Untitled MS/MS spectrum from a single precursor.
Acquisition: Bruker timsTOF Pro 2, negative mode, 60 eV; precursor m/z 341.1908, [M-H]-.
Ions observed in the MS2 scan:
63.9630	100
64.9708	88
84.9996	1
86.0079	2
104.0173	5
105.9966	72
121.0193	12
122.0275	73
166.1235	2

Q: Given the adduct [M-H]-, what is the neutral mass? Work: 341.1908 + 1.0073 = 342.1981 Da.
A 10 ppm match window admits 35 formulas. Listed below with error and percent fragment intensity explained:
C17H30N2O3S +1.1 ppm, 100%
C14H31FN2O4S -2.3 ppm, 96%
C11H31N6O2PS +4.1 ppm, 100%
C10H27FN8O2S +5.6 ppm, 100%
Fragment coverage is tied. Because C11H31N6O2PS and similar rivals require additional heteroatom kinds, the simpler C17H30N2O3S is chosen (+1.1 ppm; RDBE 4).
Explaining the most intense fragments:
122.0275 C3H8NO2S-, loss of C14H21NO
121.0193 C3H7NO2S-, loss of C14H22NO
105.9966 C2H4NO2S-, loss of C15H25NO
104.0173 C3H6NOS-, loss of C14H23NO2
64.9708 HO2S-, loss of C17H28N2O
63.9630 O2S-, loss of C17H29N2O
Substructures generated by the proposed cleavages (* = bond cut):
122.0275 *S(=O)(=O)NC(C)C
121.0193 *S(=O)(=O)NC(C)C
It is 1-(2-cyclohexylcyclopropanecarbonyl)-N-(propan-2-yl)pyrrolidine-3-sulfonamide, C17H30N2O3S; SMILES string CC(C)NS(=O)(=O)C1CCN(C(=O)C2CC2C2CCCCC2)C1.
